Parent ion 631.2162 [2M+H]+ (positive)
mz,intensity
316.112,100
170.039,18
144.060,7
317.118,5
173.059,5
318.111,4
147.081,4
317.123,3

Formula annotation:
C16H17N3O2S
Deduced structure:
n1nc(NC(=O)Cc2coc3ccc(C)cc23)sc1C(C)C
Which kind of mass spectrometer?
Bruker timsTOF Pro 2
CE:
stepped 20/40/60 eV
Collision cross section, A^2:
236.8
